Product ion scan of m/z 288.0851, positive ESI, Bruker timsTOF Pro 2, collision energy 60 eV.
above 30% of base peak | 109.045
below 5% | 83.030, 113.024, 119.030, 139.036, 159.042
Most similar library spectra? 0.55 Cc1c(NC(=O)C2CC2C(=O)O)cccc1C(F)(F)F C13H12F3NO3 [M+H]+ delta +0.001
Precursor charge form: [M+H]+
Exact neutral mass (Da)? 287.0769
Provide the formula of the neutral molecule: C13H12F3NO3
Identify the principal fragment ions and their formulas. 159.042 C8H6F3+
Give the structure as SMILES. O=C(O)C1CC1C(=O)NC(c1ccccc1)C(F)(F)F
